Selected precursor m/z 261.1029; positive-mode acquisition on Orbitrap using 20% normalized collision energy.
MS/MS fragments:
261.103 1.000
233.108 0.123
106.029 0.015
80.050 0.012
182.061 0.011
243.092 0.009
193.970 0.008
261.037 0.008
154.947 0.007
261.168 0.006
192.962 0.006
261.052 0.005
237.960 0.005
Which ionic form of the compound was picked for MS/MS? [M+H]+. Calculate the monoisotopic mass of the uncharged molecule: 260.0950. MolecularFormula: C17H12N2O. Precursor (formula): C17H13N2O+. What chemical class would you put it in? Organoheterocyclic compounds / Quinolines and derivatives. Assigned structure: O=C(C=Cc1ccc2ccccc2n1)c1ccncc1.
